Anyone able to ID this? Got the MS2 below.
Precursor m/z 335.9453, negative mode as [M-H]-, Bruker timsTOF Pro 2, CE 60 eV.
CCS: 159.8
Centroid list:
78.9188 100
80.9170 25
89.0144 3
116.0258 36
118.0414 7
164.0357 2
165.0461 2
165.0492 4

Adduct [M-H]- -> M = 335.9453 + 1.0073 = 336.9526 Da
Elemental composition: C12H8BrN3O2S, +1.5 ppm, RDBE 10.
Here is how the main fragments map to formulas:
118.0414 C6H4N3-, loss of C6H3BrO2S
116.0258 C6H2N3-, loss of C6H5BrO2S
89.0144 C5HN2-, loss of C7H6BrNO2S
78.9188 Br-, loss of C12H7N3O2S; bromide
Everything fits 2-bromo-N-(4-cyanopyridin-2-yl)benzene-1-sulfonamide, C12H8BrN3O2S, SMILES N#Cc1ccnc(NS(=O)(=O)c2ccccc2Br)c1.
